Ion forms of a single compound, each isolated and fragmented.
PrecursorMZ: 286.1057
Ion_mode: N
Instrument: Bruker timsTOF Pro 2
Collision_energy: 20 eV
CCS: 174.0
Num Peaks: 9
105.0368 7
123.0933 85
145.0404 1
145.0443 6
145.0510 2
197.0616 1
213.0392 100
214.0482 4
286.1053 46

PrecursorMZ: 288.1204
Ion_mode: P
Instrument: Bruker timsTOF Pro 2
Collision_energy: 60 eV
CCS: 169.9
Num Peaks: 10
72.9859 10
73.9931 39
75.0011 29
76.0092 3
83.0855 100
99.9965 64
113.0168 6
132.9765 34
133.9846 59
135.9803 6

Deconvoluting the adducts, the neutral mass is 287.1130 from 286.1057 as [M-H]-; 287.1131 from 288.1204 as [M+H]+.
{"formula": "C12H21N3OS2", "fragments": "from the [M+H]+ precursor, 133.9846 C2H4N3S2+, 99.9965 C2H2N3S+, 83.0855 C6H11+", "smiles": "CC(C)(O)CSc1nnc(NC2CCCCC2)s1"}
